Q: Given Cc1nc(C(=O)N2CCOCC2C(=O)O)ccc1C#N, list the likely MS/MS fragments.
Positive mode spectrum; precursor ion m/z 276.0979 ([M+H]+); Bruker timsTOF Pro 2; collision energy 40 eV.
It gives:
above 30% of base peak:
117.045 [C7H5N2+]
5-30%:
90.035 [C6H4N+]; 135.056 [C7H7N2O+]; 145.040 [C8H5N2O+]
below 5%:
86.061 [C4H8NO+]; 159.056 [C9H7N2O+]
CCS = 161.8
